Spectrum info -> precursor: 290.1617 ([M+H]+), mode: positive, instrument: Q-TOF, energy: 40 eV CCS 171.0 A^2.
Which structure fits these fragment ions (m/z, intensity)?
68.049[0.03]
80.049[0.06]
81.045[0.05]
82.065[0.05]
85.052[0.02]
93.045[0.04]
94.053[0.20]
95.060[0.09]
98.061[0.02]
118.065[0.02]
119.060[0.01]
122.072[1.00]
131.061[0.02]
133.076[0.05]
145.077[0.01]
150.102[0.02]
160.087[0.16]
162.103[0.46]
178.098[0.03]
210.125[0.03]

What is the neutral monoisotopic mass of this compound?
289.1539
Which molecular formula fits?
C14H19N5O2
Rings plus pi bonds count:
8
Can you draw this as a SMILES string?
CCn1cc(OC2CN(Cc3ncccn3)CC2O)cn1
